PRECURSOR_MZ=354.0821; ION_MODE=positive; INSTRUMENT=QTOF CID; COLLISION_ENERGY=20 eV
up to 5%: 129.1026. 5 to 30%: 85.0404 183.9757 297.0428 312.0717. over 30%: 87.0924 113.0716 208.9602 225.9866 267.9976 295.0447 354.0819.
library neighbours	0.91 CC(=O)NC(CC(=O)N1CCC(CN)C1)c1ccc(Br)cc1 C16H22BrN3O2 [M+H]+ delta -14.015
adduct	[M+H]+
neutral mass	353.0739
formula	C15H20BrN3O2
precursor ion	C15H21BrN3O2+
fragments	295.0447 C13H16BrN2O+, 267.9976 C11H11BrNO2+, 225.9866 C9H9BrNO+, 113.0716 C5H9N2O+, 87.0924 C4H11N2+
rdbe	7
name	N-{3-[(3S)-3-aminopyrrolidin-1-yl]-1-(4-bromophenyl)-3-oxopropyl}acetamide
smiles	CC(=O)NC(CC(=O)N1CCC(N)C1)c1ccc(Br)cc1
